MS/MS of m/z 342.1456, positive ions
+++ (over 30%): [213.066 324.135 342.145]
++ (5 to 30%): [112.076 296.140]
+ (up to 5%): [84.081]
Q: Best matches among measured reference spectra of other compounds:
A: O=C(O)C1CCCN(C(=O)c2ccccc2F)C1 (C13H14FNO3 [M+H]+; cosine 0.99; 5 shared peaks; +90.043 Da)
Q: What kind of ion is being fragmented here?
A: [M+H]+
Q: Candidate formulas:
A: C13H22F3N3O2S (-0.5 ppm), C9H21FN7O4P (+1.9 ppm), C18H19N3O4 (+2.2 ppm), C17H22F2NO2P (+7.9 ppm); 55 CHNOPSFCl formulas within 10 ppm
Q: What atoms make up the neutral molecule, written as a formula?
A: C18H19N3O4
Q: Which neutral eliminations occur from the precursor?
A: H2O (water) to 324.135; CH2O2 (formic acid (or H2O + CO)) to 296.140
Q: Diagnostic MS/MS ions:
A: 84.081 = tetrahydropyridinium (piperidine type)
Q: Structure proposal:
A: O=C(O)C1CCCN(C(=O)c2ccc(-c3nc(C4CC4)no3)cc2)C1
Q: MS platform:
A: Bruker timsTOF Pro 2
Q: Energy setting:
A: 20 eV
Q: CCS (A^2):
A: 186.2
